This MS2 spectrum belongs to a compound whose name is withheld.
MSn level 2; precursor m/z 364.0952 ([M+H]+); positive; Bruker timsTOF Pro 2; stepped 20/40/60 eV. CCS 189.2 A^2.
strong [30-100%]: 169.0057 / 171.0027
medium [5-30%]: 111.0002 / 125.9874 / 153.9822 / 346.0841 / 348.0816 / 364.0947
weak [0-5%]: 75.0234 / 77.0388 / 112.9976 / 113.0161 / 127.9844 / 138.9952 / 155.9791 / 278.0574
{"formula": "C18H18ClNO5", "name": "4-[4-(2-chloro-6-methoxybenzamido)phenoxy]butanoic acid", "smiles": "COc1cccc(Cl)c1C(=O)Nc1ccc(OCCCC(=O)O)cc1"}
